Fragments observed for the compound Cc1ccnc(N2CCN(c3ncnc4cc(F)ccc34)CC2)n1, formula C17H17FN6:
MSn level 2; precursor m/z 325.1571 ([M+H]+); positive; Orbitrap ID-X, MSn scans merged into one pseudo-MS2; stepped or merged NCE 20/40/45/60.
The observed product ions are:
44.049|42 "C2H6N+"
53.039|35 "C4H5+"
66.034|161 "C4H4N+"
68.049|86 "C4H6N+"
93.045|125 "C5H5N2+"
99.023|33
109.045|90 "C7H6F+"
111.055|240
136.087|113 "C7H10N3+"
146.040|104
146.071|183 "C8H8N3+"
147.035|52 "C8H4FN2+"
147.079|255
154.040|54 "C9H4N3+"
162.102|999 "C9H12N3+"
163.066|572
163.098|104 "C8H11N4+"
164.051|34
190.077|430 "C10H9FN3+"
325.157|456 "C17H18FN6+"
